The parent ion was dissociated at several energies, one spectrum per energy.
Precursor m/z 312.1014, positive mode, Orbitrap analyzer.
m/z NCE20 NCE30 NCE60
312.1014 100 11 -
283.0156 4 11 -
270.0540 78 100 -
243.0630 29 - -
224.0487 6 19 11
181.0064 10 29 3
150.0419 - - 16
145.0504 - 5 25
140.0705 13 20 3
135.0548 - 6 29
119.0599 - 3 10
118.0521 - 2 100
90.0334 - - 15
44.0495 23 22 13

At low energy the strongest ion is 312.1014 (C13H18N3O4S+), but at high energy 118.0521 (C7H6N2+) outgrows it.
ADDUCT: [M+H]+
FRAGMENTS: 270.0540 C10H12N3O4S+; 224.0487 C9H10N3O2S+; 181.0064 C7H5N2O2S+; 119.0599 C7H7N2+; 118.0521 C7H6N2+; 44.0495 C2H6N+
FORMULA: C13H17N3O4S
SMILES: c1cc(S(=O)(=O)NC(C)C(=O)O)cc2cnn(C(C)C)c12
